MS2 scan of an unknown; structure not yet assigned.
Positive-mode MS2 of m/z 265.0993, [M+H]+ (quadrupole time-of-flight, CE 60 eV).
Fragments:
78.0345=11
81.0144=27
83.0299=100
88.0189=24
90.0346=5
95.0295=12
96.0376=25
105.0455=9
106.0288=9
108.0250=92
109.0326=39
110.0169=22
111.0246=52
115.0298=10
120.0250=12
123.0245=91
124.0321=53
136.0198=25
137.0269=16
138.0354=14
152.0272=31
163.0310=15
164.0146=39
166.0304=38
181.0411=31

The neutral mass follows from [M+H]+ as 265.0993 - 1.0073 = 264.0920 Da.
Only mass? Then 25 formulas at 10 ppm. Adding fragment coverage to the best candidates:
C13H13FN2O3 +3.8 ppm, 98%
C11H10F2N6 -5.6 ppm, 78%
C7H14FN6O2P +7.7 ppm, 91%
C16H12N2O2 +8.1 ppm, 62%
C8H11F3N6O -9.9 ppm, 70%
The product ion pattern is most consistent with C13H13FN2O3 (mass error +3.8 ppm, RDBE 8).
MS2 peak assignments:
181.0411 C8H6FN2O2+, loss of C5H8O
164.0146 C8H3FNO2+, loss of C5H11NO
163.0310 C8H4FN2O+, loss of C5H10O2
These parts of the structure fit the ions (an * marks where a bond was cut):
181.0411 *n1ncc2c(O)ccc(F)c2c1=O
163.0310 *c1ccc(F)c2c(=O)n(*)ncc12
These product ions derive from O=c1c2c(F)ccc(O)c2cnn1C1CCOCC1, molecular formula C13H13FN2O3.
